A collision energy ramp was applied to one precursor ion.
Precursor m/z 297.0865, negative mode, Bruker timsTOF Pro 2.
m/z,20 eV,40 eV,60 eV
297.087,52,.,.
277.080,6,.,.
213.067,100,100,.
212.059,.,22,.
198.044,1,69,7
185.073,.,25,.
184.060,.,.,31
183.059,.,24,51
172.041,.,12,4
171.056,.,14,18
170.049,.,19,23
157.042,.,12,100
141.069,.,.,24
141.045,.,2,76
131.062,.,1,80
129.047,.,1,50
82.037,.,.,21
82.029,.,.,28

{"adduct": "[M-H]-", "fragments": "213.067 C12H9N2O2-; 212.059 C12H8N2O2-; 198.044 C11H6N2O2-; 171.056 C10H7N2O-; 170.049 C10H6N2O-; 141.045 C9H5N2-; 82.029 C4H4NO-", "formula": "C14H13F3N2O2", "smiles": "Cc1coc(-c2cc(NC(=O)CC(F)(F)F)ccc2C)n1"}
